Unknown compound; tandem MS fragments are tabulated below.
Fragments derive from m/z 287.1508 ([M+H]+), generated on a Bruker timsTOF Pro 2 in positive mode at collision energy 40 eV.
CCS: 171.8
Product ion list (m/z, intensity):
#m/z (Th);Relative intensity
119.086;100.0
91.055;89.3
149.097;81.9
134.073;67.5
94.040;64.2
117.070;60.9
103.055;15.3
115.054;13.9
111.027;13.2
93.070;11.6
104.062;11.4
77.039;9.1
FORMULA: C15H18N4O2
SMILES: COc1ccc(C)cc1CCNC(=O)c1nccnc1N
